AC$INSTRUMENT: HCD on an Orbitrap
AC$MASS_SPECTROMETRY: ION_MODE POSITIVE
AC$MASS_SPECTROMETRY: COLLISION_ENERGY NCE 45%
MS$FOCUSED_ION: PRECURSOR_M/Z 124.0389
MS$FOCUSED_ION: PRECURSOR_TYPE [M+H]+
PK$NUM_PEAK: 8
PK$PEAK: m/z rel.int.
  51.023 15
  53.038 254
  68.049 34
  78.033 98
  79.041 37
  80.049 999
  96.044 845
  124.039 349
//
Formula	C6H5NO2
Name	nicotinic acid
Smiles	O=C(O)c1cccnc1
Reported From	Homo sapiens, Angelica sinensis, Pisum sativum, Euphorbia lancifolia and others
